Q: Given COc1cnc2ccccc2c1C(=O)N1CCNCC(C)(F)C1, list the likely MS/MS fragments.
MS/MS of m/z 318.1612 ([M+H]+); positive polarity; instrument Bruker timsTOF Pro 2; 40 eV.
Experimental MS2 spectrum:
82.0651 28 C5H8N+
111.0916 57 C6H11N2+
117.0579 30 C5H8FNO+
128.0493 36 C9H6N+
130.0653 26 C9H8N+
143.0368 550 C9H5NO+
145.0518 89 C9H7NO+
158.0605 103 C10H8NO+
160.0760 999 C10H10NO+
172.0379 32 C10H6NO2+
185.0712 122 C11H9N2O+
186.0552 720 C11H8NO2+
214.0747 22
215.0805 21 C12H11N2O2+
229.0964 98 C13H13N2O2+
298.1549 76 C17H20N3O2+
318.1613 57 C17H21FN3O2+
